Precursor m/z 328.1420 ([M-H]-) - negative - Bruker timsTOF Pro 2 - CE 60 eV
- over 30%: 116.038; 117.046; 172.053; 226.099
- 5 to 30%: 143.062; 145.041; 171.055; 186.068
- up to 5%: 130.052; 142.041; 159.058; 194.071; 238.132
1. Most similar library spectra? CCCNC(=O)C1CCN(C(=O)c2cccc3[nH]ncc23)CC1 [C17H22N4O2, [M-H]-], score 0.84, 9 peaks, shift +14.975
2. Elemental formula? C16H19N5O3
3. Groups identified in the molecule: carboxylic acid, amide, benzene ring, piperidine
4. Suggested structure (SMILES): O=C(O)CCC1CCCCN1C(=O)c1cccc(-n2cnnn2)c1
